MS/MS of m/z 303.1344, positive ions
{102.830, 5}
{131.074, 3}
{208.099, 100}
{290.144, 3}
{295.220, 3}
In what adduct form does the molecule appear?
[M+H]+
Which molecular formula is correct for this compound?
C16H18N2O4
Please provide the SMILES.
COC1CC(COc2cccnc2)N(C(=O)c2ccoc2)C1
Instrument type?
Bruker timsTOF Pro 2
Which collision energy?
20 eV
CCS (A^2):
238.8
